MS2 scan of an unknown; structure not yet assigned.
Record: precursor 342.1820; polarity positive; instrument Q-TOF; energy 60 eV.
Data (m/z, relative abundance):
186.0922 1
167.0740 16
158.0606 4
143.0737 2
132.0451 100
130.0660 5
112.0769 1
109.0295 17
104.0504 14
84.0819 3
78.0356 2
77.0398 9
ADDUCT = [M+H]+
FORMULA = C19H23N3O3
SMILES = Cc1ccoc1C(=O)Nc1ccccc1CN1CCCC(C(N)=O)C1
